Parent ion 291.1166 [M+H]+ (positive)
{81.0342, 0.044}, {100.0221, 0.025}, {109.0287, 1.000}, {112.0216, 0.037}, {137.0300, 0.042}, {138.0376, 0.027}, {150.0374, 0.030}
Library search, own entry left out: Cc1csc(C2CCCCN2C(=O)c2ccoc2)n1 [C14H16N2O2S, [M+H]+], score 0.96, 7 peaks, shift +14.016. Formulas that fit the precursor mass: C13H12F2N6 (+0.6 ppm), C11H21ClF2O4 (-1.1 ppm), C15H18N2O2S (+1.5 ppm), C10H21F3N2S2 (-1.7 ppm), C8H21ClFN4O2P (+6.4 ppm); 38 CHNOPSFCl formulas within 10 ppm. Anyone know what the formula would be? C15H18N2O2S. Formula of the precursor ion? C15H19N2O2S+. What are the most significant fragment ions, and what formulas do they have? 137.0300 C7H7NS+; 112.0216 C5H6NS+; 109.0287 C6H5O2+; 81.0342 C5H5O+. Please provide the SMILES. Cc1csc(C2CCCCN2C(=O)c2occc2C)n1. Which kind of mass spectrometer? Bruker timsTOF Pro 2. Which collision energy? 60 eV. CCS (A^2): 162.6.
